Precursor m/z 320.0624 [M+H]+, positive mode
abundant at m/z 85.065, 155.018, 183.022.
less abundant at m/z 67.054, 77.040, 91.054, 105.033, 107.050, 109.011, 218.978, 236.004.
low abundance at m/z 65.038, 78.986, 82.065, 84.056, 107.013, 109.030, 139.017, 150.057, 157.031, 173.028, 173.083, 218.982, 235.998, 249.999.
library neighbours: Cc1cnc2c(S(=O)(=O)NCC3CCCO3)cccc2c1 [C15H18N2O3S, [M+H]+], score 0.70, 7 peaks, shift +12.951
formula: C12H17NO5S2
rdbe: 5
smiles: CS(=O)(=O)c1ccc(S(=O)(=O)NCC2CCCO2)cc1
instrument: Bruker timsTOF Pro 2
collision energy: 40 eV
ccs: 173.4
